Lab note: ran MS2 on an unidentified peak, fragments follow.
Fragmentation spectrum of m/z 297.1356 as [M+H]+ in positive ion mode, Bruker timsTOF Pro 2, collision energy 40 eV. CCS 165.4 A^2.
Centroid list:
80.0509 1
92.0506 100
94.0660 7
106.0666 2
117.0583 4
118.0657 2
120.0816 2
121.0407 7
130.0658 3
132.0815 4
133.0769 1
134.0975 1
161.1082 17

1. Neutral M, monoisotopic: 296.1273
2. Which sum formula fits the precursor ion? C16H17N4O2+
3. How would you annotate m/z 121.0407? C6H5N2O+
4. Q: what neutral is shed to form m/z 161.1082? C6H4N2O2
5. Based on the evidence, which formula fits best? C16H16N4O2
6. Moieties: tertiary amine, pyridine, furan
7. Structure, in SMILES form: c1cncc(CN(Cc2nc(-c3ccoc3)no2)C2CC2)c1
